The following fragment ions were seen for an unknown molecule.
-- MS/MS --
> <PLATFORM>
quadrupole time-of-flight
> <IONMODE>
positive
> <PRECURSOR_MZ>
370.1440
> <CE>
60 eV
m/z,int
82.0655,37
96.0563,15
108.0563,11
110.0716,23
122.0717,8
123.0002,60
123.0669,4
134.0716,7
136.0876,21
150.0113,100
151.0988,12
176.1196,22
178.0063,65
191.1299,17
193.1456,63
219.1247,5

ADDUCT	[M+H]+
NEUTRAL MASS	369.1356
FORMULA	C19H20ClN5O
GROUPS	amide; benzene ring; indole; piperidine; aryl chloride
SMILES	O=C(c1[nH]c2ccccc2c1Cl)N1CCC(c2nncn2C2CC2)CC1
